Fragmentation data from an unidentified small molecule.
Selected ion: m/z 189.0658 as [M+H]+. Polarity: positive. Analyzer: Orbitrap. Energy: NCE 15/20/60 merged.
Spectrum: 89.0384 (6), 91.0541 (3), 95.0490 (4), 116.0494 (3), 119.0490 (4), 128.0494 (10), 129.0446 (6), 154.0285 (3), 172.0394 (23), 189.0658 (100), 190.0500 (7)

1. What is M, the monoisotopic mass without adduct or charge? 188.0586
2. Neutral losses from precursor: H3N (ammonia) to 172.0394
3. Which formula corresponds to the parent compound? C10H8N2O2
4. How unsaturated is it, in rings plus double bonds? 8
5. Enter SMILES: Nc1nccc2cc(C(=O)O)ccc12
6. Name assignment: 1-aminoisoquinoline-6-carboxylic acid
